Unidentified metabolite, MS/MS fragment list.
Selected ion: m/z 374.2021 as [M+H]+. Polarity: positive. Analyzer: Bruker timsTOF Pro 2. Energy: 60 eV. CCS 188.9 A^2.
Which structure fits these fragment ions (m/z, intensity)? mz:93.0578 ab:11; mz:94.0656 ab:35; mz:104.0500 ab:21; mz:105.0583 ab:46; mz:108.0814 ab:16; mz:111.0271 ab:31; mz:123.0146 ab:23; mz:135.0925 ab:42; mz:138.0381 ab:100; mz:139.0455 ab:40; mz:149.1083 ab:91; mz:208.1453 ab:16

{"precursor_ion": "C19H28N5OS+", "fragments": "149.1083 C9H13N2+; 139.0455 C7H9NS+; 138.0381 C7H8NS+; 135.0925 C8H11N2+; 105.0583 C7H7N+", "formula": "C19H27N5OS", "groups": "lactam, secondary amine, pyrazole, thiazole", "smiles": "Cc1nn(C)c(C)c1C1C(CNCc2cnc(C3CC3)s2)CC(=O)N1C"}
